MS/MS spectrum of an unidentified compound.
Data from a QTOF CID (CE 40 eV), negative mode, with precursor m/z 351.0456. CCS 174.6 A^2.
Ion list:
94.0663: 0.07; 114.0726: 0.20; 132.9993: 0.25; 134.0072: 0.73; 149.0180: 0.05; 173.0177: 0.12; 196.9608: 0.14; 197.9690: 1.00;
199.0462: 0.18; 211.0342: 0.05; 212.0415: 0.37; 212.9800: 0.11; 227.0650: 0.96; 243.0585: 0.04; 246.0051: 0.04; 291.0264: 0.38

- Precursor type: [M-H]-
- So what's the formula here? C13H15F3N2O2S2
- Molecular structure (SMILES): CCC(CNS(=O)(=O)c1cnc2ccsc2c1)CC(F)(F)F
- Annotated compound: N-(2-ethyl-4,4,4-trifluorobutyl)thieno[3,2-b]pyridine-6-sulfonamide
